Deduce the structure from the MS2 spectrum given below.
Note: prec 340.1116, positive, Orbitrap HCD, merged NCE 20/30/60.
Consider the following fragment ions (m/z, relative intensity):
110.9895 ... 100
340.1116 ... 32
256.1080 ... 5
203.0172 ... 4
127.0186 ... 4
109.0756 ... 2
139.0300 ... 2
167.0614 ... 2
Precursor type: [M+H]+. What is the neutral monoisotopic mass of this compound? 339.1041. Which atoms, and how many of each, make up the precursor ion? C18H18N3O2S+. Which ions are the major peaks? 127.0186 C9H3O+. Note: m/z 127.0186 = C9H3O+. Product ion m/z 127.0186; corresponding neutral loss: C9H15N3OS. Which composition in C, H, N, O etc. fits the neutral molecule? C18H17N3O2S. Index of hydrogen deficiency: 12. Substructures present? amide, benzene ring, pyrrolidine, thiophene. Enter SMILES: n1c(C)noc1C1CN(C(=O)c2cccs2)CC1c1ccccc1.
